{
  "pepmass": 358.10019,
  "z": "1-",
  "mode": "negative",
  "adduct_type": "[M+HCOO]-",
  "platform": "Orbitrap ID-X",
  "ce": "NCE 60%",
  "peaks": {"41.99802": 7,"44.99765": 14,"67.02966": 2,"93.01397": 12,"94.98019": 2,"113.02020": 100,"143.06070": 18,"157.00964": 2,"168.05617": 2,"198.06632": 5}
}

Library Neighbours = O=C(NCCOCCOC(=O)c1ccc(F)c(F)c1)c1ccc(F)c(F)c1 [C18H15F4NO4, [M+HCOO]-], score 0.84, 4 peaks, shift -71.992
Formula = C17H13F2N3O
Precursor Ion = C18H14F2N3O3-
Fragments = 198.06632 C11H8N3O-; 143.06070 C9H7N2-; 113.02020 C6H3F2-; 93.01397 C6H2F-; 41.99802 CNO-
Diagnostic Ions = 41.99802 = cyanate
Smiles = O=C(NCc1ccc(-n2ccnc2)cc1)c1ccc(F)c(F)c1
Name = 3,4-DIFLUORO-N-{[4-(1H-IMIDAZOL-1-YL)PHENYL]METHYL}BENZAMIDE
